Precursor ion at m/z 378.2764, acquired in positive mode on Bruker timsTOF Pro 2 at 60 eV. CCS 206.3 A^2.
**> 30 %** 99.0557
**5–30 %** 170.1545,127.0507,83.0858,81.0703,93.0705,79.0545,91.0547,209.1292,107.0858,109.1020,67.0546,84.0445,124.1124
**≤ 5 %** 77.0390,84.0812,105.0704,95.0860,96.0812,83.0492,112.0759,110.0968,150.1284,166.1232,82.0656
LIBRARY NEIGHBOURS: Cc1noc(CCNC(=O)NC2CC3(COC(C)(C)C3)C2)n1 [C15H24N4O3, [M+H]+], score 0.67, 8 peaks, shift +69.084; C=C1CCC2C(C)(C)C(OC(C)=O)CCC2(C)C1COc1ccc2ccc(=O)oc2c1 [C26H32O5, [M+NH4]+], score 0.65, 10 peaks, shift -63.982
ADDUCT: [M+H]+
NEUTRAL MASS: 377.2678
CANDIDATE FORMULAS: C21H35N3O3 (+3.4 ppm), C21H35F4N (-3.8 ppm), C14H32FN9O2 (+7.5 ppm), C19H34F3N3O (+9.9 ppm); 17 CHNOPSFCl formulas within 10 ppm
FORMULA: C21H35N3O3
FRAGMENTS: 170.1545 C10H20NO+, 127.0507 C5H7N2O2+, 99.0557 C4H7N2O+, 83.0858 C6H11+, 81.0703 C6H9+
GROUPS: lactam; urea; piperidine
SMILES: O=C1C(NC(=O)N2CCC(C3CCOCC3)CC2)CCN1C1CCCCC1
